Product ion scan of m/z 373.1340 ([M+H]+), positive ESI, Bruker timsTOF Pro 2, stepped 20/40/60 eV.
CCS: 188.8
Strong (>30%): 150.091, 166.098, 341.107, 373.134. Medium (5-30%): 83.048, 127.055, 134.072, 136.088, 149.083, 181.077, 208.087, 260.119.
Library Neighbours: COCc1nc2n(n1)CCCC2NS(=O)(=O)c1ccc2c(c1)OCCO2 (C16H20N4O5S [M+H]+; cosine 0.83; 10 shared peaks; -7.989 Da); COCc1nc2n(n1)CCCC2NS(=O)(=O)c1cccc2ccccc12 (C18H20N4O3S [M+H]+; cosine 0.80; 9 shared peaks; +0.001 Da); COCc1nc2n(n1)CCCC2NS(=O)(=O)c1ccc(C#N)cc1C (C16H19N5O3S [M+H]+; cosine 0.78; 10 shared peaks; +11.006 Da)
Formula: C18H20N4O3S
Fragments: 341.107 C17H17N4O2S+, 166.098 C8H12N3O+, 149.083 C7H9N4+, 136.088 C7H10N3+, 134.072 C7H8N3+, 127.055 C10H7+
Neutral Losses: CH4O (methanol) to 341.107
Smiles: COCc1nc2n(n1)CCCC2NS(=O)(=O)c1ccc2ccccc2c1
Name: N-[2-(methoxymethyl)-5H,6H,7H,8H-[1,2,4]triazolo[1,5-a]pyridin-8-yl]naphthalene-2-sulfonamide
